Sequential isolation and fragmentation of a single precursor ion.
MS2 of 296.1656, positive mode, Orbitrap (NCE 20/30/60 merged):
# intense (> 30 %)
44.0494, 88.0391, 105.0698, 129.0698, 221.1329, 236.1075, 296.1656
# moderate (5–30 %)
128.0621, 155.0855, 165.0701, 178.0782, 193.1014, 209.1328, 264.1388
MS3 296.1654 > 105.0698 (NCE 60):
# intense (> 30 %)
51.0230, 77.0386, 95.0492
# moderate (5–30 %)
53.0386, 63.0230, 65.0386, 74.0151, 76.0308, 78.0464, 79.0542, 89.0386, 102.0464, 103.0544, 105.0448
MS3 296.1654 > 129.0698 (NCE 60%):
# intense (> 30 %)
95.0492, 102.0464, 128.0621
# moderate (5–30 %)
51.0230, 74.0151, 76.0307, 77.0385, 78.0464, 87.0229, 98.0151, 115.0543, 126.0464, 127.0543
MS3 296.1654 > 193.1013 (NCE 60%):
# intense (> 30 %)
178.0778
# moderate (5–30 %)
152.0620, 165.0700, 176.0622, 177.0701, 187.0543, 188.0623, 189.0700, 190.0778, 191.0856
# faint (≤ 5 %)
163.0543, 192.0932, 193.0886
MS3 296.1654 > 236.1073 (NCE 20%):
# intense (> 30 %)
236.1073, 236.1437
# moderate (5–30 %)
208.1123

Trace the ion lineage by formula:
C19H22NO2+ -(C11H13NO2)-> C8H9+
C19H22NO2+ -(C9H13NO2)-> C10H9+
C19H22NO2+ -(C4H9NO2)-> C15H13+
C19H22NO2+ -(C3H8O)-> C16H14NO+
adduct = [M+H-H2O]+
formula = C19H23NO3
name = Mavoglurant
smiles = C1CCC2C(CCN2C(=O)OC)C1(O)C#Cc1cccc(C)c1
